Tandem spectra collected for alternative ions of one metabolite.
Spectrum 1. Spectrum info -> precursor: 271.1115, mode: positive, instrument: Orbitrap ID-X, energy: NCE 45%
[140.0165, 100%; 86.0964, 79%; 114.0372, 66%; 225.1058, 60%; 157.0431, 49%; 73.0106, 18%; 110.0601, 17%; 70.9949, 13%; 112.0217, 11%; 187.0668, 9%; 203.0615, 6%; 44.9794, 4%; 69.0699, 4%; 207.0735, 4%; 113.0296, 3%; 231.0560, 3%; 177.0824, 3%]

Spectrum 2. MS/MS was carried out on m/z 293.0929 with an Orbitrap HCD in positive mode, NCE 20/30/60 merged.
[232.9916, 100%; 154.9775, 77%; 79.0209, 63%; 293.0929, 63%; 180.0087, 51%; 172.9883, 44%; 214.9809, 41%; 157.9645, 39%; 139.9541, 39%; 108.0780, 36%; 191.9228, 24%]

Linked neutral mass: 270.1042 from 271.1115 as [M+H]+; 270.1037 from 293.0929 as [M+Na]+
1. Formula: C12H18N2O3S
2. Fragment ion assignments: from the [M+Na]+ precursor, 108.0780 C5H11NNa+
3. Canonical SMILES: Cc1nc(C)c(C(=O)NC(C)(C(=O)O)C(C)C)s1
4. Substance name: 2-[(2,4-dimethyl-1,3-thiazol-5-yl)formamido]-2,3-dimethylbutanoic acid
